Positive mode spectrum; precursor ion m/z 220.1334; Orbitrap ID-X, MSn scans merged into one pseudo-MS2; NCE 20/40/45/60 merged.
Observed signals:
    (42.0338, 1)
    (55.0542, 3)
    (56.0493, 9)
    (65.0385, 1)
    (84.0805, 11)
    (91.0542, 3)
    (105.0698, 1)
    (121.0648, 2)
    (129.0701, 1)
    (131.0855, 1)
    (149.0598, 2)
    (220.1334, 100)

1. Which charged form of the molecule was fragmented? [M+H]+
2. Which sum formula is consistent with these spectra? C13H17NO2
3. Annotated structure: COC(=O)c1ccc(C2CCNCC2)cc1
